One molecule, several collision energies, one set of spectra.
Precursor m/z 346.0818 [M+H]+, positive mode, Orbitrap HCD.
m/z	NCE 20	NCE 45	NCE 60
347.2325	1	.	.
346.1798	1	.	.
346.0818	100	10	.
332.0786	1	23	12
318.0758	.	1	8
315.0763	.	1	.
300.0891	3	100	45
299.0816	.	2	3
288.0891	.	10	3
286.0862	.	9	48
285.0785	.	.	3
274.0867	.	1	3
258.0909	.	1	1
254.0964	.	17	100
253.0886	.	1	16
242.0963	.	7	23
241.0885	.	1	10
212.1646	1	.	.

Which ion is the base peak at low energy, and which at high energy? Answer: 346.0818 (C19H12N3O4+) and 254.0964 (C19H12N+), respectively.
FRAGMENTS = 300.0891 C19H12N2O2+, 254.0964 C19H12N+, 253.0886 C19H11N+
FORMULA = C19H11N3O4
SMILES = O=[N+]([O-])c1ccc2c(c1)nc(-c1ccccc1)c1cc([N+](=O)[O-])ccc12
NAME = 3,8-Dinitro-6-phenylphenanthridine
